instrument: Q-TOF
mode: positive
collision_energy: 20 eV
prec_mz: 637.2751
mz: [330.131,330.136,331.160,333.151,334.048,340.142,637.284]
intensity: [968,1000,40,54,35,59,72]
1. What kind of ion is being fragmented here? [2M+Na]+
2. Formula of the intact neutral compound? C17H17N5O
3. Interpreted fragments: 330.131 C17H17N5NaO+
